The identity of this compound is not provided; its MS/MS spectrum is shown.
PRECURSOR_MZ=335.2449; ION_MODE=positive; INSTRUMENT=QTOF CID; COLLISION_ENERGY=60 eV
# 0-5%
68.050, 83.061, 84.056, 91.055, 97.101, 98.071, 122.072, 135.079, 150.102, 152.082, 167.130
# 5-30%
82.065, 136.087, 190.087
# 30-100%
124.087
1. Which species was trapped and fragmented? [M+H]+
2. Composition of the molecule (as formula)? C18H30N4O2
3. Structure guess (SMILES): CC(OC1CCCCCC1)C(=O)N(C)Cc1nnc(C2CC2)n1C
